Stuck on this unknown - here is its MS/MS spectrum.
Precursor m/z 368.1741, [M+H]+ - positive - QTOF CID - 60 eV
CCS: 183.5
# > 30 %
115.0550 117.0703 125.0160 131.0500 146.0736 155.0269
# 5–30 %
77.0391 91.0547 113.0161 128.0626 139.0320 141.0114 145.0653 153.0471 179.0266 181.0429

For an [M+H]+ ion, the uncharged species has mass 368.1741 - 1.0073 = 367.1668 Da.
57 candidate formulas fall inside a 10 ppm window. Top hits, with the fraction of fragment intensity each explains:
C18H26ClN3O3 +1.5 ppm, 91%
C17H26N3O4P +2.0 ppm, 82%
C10H23FN9O3P +6.2 ppm, 91%
Coverage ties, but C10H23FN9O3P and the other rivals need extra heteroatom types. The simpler C18H26ClN3O3 is right (+1.5 ppm; RDBE 7).
Major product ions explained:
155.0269 C8H8ClO+, loss of C10H19N3O2
153.0471 C9H10Cl+, loss of C9H17N3O3
141.0114 C7H6ClO+, loss of C11H21N3O2
131.0500 C9H7O+, loss of C9H20ClN3O2
125.0160 C7H6Cl+, loss of C11H21N3O3; chlorobenzyl
Rough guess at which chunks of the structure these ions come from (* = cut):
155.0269 *COc1ccc(Cl)cc1C*
125.0160 *Cc1cc(Cl)ccc1*
Identified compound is 4-({5-chloro-2-[(oxolan-2-yl)methoxy]phenyl}methyl)-1,4-diazepane-1-carboxamide; C18H26ClN3O3; NC(=O)N1CCCN(Cc2cc(Cl)ccc2OCC2CCCO2)CC1
Caveat: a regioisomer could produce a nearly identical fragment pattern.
